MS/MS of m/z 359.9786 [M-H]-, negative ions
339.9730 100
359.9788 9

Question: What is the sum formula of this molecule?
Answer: C15H9BrFN3O2
Question: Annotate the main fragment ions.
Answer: 339.9730 C15H7BrN3O2-
Question: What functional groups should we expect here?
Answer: amide, benzene ring, aryl fluoride, aryl bromide
Question: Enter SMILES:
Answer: O=C(Nc1ccc(Br)cc1F)c1n[nH]c(=O)c2ccccc12
Question: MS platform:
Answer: Bruker timsTOF Pro 2
Question: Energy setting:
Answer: 20 eV
Question: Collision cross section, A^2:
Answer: 172.3
